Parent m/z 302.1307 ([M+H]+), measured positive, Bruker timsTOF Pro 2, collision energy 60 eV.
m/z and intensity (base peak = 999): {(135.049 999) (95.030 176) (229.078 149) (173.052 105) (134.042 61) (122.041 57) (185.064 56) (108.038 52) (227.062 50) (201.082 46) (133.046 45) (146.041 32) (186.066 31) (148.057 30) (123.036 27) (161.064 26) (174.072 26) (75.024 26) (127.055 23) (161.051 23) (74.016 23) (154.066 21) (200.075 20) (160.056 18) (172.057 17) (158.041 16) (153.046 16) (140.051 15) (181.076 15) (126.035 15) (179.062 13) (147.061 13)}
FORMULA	C16H16FN3O2
SMILES	O=C(c1nn(-c2ccccc2F)c2c1CCC2)N1CC(O)C1
